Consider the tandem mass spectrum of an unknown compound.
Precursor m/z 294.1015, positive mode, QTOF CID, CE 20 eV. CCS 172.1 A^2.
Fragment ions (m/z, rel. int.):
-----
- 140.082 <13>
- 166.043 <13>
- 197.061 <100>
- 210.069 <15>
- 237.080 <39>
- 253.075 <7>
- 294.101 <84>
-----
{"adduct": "[M+H]+", "fragments": "210.069 C11H13ClNO+; 166.043 C9H9ClN+; 140.082 C6H10N3O+", "formula": "C14H16ClN3O2", "groups": "tertiary amine; benzene ring; morpholine; aryl chloride", "smiles": "Cc1nonc1CN1CCOC(c2ccc(Cl)cc2)C1"}
